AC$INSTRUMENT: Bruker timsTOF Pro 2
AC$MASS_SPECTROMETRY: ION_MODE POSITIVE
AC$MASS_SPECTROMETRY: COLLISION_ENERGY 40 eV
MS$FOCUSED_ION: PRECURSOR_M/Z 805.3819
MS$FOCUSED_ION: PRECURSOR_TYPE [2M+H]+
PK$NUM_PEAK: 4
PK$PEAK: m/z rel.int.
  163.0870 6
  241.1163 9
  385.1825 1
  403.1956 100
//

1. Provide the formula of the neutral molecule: C21H24F2N4O2
2. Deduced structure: O=C(Cc1n[nH]c2c1CCCC2)NC1CCCN(Cc2ccc(F)cc2F)C1=O
3. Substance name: N-{1-[(2,4-difluorophenyl)methyl]-2-oxopiperidin-3-yl}-2-(4,5,6,7-tetrahydro-1H-indazol-3-yl)acetamide
